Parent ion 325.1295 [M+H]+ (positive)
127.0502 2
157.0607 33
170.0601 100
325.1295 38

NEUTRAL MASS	324.1222
FORMULA	C17H16N4O3
FRAGMENTS	170.0601 C11H8NO+
SMILES	O=C(c1ccc(-n2cccc2)cc1)N1CC(N2C(=O)CNC2=O)C1
INSTRUMENT	Orbitrap ID-X
COLLISION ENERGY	20% (normalized)
